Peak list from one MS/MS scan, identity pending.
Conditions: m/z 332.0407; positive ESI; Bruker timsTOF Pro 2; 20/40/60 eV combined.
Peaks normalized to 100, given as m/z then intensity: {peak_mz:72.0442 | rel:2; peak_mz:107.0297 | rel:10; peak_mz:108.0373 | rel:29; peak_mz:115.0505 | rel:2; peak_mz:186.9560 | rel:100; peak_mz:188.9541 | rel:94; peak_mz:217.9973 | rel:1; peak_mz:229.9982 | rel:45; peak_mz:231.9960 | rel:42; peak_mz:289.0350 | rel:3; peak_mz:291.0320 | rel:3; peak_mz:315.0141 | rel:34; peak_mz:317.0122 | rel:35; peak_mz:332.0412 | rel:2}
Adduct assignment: [M+H]+
Neutral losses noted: H3N (ammonia) to 315.0141
Which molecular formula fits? C12H15BrFN3O2
Tentative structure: CN(CCC(=O)NC(N)=O)Cc1cc(Br)ccc1F
Proposed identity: (3-{[(5-bromo-2-fluorophenyl)methyl](methyl)amino}propanoyl)urea
